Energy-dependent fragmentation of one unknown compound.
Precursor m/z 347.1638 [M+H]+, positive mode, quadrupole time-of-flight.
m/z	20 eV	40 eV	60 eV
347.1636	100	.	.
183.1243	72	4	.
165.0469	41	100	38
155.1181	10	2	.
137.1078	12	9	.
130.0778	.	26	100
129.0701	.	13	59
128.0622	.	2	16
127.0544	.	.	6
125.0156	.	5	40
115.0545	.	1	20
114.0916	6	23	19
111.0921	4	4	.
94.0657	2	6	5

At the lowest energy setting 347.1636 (C18H24ClN4O+) is the base peak; at the highest, 130.0778 (C10H10+) is.
Assigned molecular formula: C18H23ClN4O. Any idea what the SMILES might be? OC1CCN(Cc2cn(C3CCCc4ccc(Cl)cc43)nn2)CC1.
